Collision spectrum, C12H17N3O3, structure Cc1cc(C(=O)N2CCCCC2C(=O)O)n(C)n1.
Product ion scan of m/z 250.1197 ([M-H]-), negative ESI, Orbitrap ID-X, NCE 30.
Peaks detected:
|mass|Relative intensity|Ion|
|---|---|---|
|54.034|25|C3H4N-|
|81.045|5|C4H5N2-|
|95.061|50|C5H7N2-|
|108.045|3|C6H6NO-|
|110.061|100|C6H8NO-|
|139.051|4||
|206.129|22|C11H16N3O-|
|250.119|14|C12H16N3O3-|
